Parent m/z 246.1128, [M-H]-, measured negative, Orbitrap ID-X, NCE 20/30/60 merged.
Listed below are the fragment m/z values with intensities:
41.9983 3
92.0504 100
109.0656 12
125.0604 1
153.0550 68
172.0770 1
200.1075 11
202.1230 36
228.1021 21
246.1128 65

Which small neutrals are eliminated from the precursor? CO2 (carbon dioxide) to 202.1230. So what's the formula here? C14H17NO3. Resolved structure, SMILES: O=C(O)C1CCCCC1C(=O)Nc1ccccc1.
